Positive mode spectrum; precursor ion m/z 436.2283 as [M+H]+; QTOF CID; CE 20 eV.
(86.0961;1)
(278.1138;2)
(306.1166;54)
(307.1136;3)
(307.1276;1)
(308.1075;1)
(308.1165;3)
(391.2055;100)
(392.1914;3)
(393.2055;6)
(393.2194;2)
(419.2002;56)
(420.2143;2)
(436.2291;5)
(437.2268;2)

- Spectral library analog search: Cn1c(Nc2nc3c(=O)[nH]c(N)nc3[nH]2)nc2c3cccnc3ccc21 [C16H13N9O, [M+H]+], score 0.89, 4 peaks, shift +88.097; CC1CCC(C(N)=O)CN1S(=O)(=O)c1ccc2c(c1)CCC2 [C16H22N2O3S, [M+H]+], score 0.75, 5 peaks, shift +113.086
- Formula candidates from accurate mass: C17H36F3N3O2S2 (+2.1 ppm), C22H33N3O4S (+4.2 ppm), C19H35Cl2N5O2 (+9.7 ppm); 106 CHNOPSFCl formulas within 10 ppm
- Elemental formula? C22H33N3O4S
- Which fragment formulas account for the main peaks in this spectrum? 419.2002 C22H31N2O4S+, 391.2055 C21H31N2O3S+, 306.1166 C16H20NO3S+
- Which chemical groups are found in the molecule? amide, sulfonamide, benzene ring, piperidine
- Putative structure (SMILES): CC(C)(C)C(NC(=O)C1CCN(S(=O)(=O)c2ccc3c(c2)CCCC3)CC1)C(N)=O
